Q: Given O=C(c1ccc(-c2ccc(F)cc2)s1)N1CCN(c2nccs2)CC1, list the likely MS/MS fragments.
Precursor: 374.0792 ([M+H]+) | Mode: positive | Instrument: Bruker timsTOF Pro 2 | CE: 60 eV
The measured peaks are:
strong (>30%): 133.0454 205.0125
medium (5-30%): 177.0179
Ion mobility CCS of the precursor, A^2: 188.0
